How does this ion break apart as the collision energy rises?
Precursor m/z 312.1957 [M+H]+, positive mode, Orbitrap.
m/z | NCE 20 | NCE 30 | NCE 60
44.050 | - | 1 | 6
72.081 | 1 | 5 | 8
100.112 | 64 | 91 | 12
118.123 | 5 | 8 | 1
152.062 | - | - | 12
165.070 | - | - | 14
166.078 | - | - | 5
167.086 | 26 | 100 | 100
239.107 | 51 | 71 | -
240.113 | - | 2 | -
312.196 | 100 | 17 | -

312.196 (C20H26NO2+) dominates at low energy and 167.086 (C13H11+) at high energy.
{"formula": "C20H25NO2", "smiles": "CCN(CC)CCOC(=O)C(c1ccccc1)c1ccccc1", "name": "adiphenine"}
